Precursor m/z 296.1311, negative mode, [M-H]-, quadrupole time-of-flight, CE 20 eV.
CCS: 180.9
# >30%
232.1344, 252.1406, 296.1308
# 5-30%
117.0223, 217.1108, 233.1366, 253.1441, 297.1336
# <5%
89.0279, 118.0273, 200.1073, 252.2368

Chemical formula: C15H20FNO4
Which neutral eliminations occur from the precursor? CO2 (carbon dioxide) to 252.1406
Compound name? 3-fluoro-4-[(2-methoxy-3,3-dimethylbutyl)carbamoyl]benzoic acid
Top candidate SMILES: c1c(C(=O)O)ccc(C(=O)NCC(OC)C(C)(C)C)c1F
